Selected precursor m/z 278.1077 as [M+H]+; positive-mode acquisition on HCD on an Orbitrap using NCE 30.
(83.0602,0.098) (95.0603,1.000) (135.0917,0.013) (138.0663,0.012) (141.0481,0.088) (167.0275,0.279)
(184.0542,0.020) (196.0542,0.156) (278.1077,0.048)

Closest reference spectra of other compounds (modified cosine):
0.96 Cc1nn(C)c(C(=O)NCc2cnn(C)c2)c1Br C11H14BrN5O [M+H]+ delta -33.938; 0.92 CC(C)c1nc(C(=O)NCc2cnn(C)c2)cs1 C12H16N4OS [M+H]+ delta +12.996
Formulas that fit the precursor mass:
C7H18F2N3O4P (+0.4 ppm), C12H15N5OS (+2.5 ppm), C9H13F6N3 (-3.4 ppm), C11H20ClN3OS (-4.1 ppm); 14 CHNOPSFCl formulas within 5 ppm
Which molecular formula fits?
C12H15N5OS
Which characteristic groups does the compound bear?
amide; pyrazole; thiazole
SMILES:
c1cnn(C)c1CNC(=O)c1cnc(NC2CC2)s1
